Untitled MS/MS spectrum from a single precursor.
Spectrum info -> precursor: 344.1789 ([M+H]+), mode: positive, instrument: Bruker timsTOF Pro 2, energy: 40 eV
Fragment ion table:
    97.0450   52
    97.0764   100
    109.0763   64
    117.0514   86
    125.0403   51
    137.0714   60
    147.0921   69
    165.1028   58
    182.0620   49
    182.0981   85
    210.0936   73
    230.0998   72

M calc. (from [M+H]+): 344.1789 - 1.0073 = 343.1716 Da
Taking C16H23F2N3O3 from the 42 candidates at 10 ppm (+2.6 ppm error, RDBE 6).
Working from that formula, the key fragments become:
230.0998 C11H14F2NO2+, loss of C5H10N2O
210.0936 C8H14F2NO3+, loss of C8H10N2
182.0981 C10H13FNO+, loss of C6H11FN2O2
165.1028 C9H13N2O+, loss of C7H11F2NO2
147.0921 C9H11N2+, loss of C7H13F2NO3
137.0714 C7H9N2O+, loss of C9H15F2NO2
117.0514 C6H7F2+, loss of C10H17N3O3
109.0763 C6H9N2+, loss of C10H15F2NO3
97.0764 C5H9N2+, loss of C11H15F2NO3
Portions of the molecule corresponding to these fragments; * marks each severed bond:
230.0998 *C1OCCC1NC(=O)C(F)(F)C1(*)CCCC1
165.1028 *C1CCOC1c1cn(C)nc1C
137.0714 *COC(*)c1cn(C)nc1C
117.0514 *C(F)(F)C1(*)CCCC1
Conclusion: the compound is Cc1nn(C)cc1C1OCCC1NC(=O)C(F)(F)C1(O)CCCC1, formula C16H23F2N3O3.
